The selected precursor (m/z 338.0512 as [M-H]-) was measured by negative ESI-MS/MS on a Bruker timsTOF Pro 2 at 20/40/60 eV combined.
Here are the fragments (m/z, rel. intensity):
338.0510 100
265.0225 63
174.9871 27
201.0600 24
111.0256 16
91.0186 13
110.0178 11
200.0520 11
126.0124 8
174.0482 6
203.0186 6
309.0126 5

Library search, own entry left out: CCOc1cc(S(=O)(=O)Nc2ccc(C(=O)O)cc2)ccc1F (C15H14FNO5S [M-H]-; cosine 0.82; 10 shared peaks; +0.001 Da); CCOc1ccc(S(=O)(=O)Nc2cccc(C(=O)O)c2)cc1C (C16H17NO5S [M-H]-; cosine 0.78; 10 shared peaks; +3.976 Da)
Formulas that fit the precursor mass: C16H16ClFNO2P (-1.9 ppm), C15H14FNO5S (+2.4 ppm), C12H16Cl2FN3O3 (+9.4 ppm); 97 CHNOPSFCl formulas within 10 ppm
MolecularFormula: C15H14FNO5S
Compound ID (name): 3-(3-ethoxy-4-fluorobenzenesulfonamido)benzoic acid
Tentative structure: CCOc1cc(S(=O)(=O)Nc2cccc(C(=O)O)c2)ccc1F
